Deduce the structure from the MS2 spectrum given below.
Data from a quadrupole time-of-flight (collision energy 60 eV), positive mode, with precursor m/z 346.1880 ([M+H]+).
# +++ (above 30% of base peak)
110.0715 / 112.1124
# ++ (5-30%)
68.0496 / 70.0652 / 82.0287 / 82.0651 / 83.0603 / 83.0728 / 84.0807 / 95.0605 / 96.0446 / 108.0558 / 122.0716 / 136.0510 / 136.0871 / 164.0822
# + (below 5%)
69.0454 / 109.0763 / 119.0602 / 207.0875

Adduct [M+H]+ -> M = 346.1880 - 1.0073 = 345.1807 Da
formula_candidates=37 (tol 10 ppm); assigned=C17H23N5O3; error=+1.8 ppm; rdbe=9
Proposed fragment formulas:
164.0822 C8H10N3O+, loss of C9H14N2O2
112.1124 C7H14N+, loss of C10H10N4O3
110.0715 C5H8N3+, loss of C12H16N2O3
108.0558 C5H6N3+, loss of C12H18N2O3
95.0605 C5H7N2+, loss of C12H17N3O3
83.0728 C5H9N+, loss of C12H15N4O3
82.0651 C5H8N+, loss of C12H16N4O3
Bond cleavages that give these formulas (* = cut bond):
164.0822 *C1CCN(c2cnn(C)c2)C1=O
112.1124 *N1CCCC1(*)CCC
110.0715 *CN(*)c1cnn(C)c1
108.0558 *CN(*)c1cnn(C)c1
Match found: C17H23N5O3 / CCCC12CCCN1C(=O)N(C1CCN(c3cnn(C)c3)C1=O)C2=O
